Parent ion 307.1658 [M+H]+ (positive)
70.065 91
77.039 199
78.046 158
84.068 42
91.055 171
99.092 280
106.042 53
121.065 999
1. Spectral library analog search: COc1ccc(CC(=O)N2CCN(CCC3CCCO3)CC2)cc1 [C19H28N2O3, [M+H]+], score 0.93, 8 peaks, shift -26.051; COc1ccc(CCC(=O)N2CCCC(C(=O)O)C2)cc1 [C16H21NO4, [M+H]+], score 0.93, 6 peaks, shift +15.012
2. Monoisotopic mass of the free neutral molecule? 306.1580
3. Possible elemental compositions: C16H22N2O4 (+1.8 ppm), C13H23FN2O5 (-1.9 ppm), C13H26N2O4S (-9.2 ppm); 25 CHNOPSFCl formulas within 10 ppm
4. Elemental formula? C16H22N2O4
5. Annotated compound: 3-{4-[2-(4-methoxyphenyl)acetyl]piperazin-1-yl}propanoic acid
6. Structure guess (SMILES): COc1ccc(CC(=O)N2CCN(CCC(=O)O)CC2)cc1
7. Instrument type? Bruker timsTOF Pro 2
8. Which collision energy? 60 eV
9. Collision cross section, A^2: 172.4
